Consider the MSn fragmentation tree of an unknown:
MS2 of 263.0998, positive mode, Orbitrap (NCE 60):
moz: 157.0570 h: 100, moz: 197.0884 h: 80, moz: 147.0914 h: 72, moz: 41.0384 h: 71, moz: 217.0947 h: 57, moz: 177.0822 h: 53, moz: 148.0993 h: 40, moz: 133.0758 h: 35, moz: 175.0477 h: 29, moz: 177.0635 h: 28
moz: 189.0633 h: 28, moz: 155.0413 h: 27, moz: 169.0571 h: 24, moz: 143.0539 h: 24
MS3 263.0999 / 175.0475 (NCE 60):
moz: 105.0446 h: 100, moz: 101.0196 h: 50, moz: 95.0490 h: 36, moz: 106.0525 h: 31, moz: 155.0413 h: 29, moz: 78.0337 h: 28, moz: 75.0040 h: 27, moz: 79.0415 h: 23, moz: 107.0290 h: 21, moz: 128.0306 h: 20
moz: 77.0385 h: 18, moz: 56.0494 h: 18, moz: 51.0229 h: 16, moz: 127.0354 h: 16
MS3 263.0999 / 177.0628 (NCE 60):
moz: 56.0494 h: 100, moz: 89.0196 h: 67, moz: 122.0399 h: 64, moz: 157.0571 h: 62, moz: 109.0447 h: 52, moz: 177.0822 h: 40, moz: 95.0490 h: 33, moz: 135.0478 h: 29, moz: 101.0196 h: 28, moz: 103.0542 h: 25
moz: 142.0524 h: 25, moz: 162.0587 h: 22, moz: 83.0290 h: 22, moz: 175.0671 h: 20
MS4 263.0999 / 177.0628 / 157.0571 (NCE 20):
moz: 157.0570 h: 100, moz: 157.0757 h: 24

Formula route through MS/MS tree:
C11H14F3N2O2+, minus C4H8O2 gives C7H6F3N2+
C11H14F3N2O2+, minus C4H6O2 gives C7H8F3N2+, minus FH gives C7H7F2N2+
Which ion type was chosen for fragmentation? [M+H]+. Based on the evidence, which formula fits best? C11H13F3N2O2. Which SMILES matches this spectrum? n1c(C(F)(F)F)c2c(n1C(CC)C(=O)O)CCC2.
